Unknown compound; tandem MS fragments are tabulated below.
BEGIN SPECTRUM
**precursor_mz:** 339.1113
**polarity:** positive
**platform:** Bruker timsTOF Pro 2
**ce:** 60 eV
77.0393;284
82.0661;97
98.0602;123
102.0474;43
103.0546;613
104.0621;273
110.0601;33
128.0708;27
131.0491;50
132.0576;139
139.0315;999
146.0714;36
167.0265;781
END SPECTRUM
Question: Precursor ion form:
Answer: [M+H]+
Question: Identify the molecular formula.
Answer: C16H19ClN2O4
Question: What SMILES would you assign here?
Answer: O=C(NCc1cc(Cl)cc2c1OCC2)C1CCC(C(=O)O)NC1
